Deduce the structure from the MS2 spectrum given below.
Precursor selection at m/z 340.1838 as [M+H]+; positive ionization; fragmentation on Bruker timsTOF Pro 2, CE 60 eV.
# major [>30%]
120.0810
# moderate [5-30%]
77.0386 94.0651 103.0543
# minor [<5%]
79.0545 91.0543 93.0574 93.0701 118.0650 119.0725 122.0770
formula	C17H23F2N3O2
smiles	CCC(=O)Nc1ccc(C(C)NC(=O)N(CC(F)F)C2CC2)cc1
